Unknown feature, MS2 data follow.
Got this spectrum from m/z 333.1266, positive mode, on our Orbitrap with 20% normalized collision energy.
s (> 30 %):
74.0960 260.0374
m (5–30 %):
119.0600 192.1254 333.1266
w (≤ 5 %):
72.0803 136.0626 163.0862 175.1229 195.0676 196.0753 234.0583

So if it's [M+H]+, the molecule itself is 333.1266 - 1.0073 = 332.1193 Da.
Accurate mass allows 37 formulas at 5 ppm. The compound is C17H20N2O3S (-0.4 ppm, 9 rings plus double bonds).
Diagnostic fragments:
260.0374 C13H10NO3S+, loss of C4H11N
192.1254 C11H16N2O+, loss of C6H5O2S
119.0600 C7H7N2+, loss of C10H14O3S
74.0960 C4H12N+, loss of C13H9NO3S
Rough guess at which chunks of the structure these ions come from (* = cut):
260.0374 *C(=O)c1ccccc1NS(=O)(=O)c1ccccc1
192.1254 *Nc1ccccc1C(=O)NC(C)CC
74.0960 *NC(C)CC
Answer: C17H20N2O3S, CCC(C)NC(=O)c1ccccc1NS(=O)(=O)c1ccccc1
